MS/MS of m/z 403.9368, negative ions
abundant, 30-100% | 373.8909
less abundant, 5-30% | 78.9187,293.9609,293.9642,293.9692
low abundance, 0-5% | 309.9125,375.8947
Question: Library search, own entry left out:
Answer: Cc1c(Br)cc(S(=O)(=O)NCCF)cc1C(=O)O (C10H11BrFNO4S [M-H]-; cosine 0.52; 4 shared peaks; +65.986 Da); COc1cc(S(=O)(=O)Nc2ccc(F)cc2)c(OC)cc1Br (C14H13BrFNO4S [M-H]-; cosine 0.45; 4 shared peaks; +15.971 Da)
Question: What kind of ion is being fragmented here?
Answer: [M-H]-
Question: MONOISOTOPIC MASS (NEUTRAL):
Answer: 404.9437
Question: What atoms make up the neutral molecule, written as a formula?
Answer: C14H13BrClNO4S
Question: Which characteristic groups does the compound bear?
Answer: methoxy, aniline nitrogen, sulfonamide, benzene ring, aryl chloride, aryl bromide
Question: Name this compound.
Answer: 2-bromo-N-(4-chloro-2,5-dimethoxyphenyl)benzene-1-sulfonamide
Question: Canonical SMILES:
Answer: c1ccc(Br)c(S(=O)(=O)Nc2cc(OC)c(Cl)cc2OC)c1
Question: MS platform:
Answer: Bruker timsTOF Pro 2
Question: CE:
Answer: 40 eV
Question: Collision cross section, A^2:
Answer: 175.9
